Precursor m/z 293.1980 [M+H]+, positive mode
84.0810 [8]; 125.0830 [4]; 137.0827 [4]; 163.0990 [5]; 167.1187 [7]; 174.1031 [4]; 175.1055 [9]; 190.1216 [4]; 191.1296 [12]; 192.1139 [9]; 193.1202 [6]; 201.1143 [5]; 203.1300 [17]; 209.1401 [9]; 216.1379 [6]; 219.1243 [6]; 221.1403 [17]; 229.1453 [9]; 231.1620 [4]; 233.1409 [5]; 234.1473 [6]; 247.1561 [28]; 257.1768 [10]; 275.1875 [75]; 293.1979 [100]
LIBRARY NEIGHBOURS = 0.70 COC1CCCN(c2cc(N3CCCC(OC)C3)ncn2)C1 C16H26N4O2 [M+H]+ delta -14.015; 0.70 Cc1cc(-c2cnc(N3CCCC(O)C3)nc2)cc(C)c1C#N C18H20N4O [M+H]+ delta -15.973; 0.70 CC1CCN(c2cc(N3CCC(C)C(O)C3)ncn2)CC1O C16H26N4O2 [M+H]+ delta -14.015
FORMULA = C15H24N4O2
SMILES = Cc1cnc(N2CCCC2CO)nc1N1CCCC1CO
INSTRUMENT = Bruker timsTOF Pro 2
COLLISION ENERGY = 40 eV
CCS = 168.8
